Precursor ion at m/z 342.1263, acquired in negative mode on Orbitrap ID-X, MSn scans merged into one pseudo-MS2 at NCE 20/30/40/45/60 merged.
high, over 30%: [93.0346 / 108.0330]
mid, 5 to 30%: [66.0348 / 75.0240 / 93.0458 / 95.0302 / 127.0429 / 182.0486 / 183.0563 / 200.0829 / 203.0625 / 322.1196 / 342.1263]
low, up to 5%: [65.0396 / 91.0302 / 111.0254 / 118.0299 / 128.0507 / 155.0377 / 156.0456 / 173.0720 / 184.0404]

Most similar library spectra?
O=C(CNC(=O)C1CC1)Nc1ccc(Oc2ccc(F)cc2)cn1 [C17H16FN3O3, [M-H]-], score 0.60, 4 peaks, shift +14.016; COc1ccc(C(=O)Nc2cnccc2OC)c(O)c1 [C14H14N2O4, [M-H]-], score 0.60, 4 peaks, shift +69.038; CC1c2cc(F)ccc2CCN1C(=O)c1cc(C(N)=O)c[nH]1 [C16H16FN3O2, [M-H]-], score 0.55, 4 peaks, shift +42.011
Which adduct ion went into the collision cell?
[M-H]-
Best-fit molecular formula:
C18H18FN3O3
Can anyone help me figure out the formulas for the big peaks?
322.1196 C18H16N3O3-, 203.0625 C11H8FN2O-, 200.0829 C11H10N3O-, 183.0563 C11H7N2O-, 108.0330 C5H4N2O-, 93.0458 C5H5N2-, 93.0346 C6H5O-, 75.0240 C6H3-
Please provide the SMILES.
O=C(CC1CCCC(=O)N1)Nc1ccc(Oc2ccccc2F)nc1
